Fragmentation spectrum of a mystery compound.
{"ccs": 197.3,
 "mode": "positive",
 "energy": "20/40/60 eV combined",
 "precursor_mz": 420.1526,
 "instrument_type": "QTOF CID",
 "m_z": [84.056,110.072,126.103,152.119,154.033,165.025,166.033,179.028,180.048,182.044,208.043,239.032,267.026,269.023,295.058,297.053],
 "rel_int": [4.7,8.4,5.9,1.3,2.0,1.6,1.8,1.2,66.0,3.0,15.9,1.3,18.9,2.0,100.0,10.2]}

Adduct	[M+H]+
Neutral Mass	419.1450
Precursor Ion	C19H26N5O2S2+
Formula	C19H25N5O2S2
Rdbe	10
Smiles	CCn1c(SC(C)C(=O)Nc2ccnn2C(C)C)nc2sc(C)c(C)c2c1=O
